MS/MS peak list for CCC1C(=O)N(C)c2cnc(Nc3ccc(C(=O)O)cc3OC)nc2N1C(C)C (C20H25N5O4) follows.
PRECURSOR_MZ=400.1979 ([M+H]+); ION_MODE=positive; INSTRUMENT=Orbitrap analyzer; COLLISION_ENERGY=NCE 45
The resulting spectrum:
(400.198, 319) <C20H26N5O4+>; (358.150, 999) <C17H20N5O4+>; (343.127, 23) <C16H17N5O4+>; (329.111, 31) <C15H15N5O4+>; (328.104, 54) <C15H14N5O4+>; (326.125, 342) <C16H16N5O3+>; (314.161, 57) <C16H20N5O2+>; (314.088, 75) <C14H12N5O4+>; (297.053, 28); (282.135, 43) <C15H16N5O+>
